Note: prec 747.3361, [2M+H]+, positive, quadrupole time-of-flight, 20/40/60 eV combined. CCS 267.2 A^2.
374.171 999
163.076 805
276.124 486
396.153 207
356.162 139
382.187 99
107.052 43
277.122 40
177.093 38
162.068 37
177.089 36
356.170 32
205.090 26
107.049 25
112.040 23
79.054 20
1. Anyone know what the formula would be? C19H23N3O5
2. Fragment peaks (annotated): 374.171 C19H24N3O5+; 356.162 C19H22N3O4+; 163.076 C10H11O2+
3. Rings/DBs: 10
4. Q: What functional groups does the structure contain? amide, methoxy, benzene ring
5. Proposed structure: CC=Cc1ccc(OCC(=O)N(C)CC(=O)Nc2cc(C)on2)c(OC)c1
